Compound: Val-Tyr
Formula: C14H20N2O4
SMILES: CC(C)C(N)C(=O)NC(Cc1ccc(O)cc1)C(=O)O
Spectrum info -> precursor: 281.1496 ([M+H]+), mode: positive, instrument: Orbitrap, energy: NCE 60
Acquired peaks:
55.0541 (407), 57.0572 (27), 72.0806 (999), 91.0541 (39), 119.0491 (49), 123.0440 (50), 136.0757 (81)
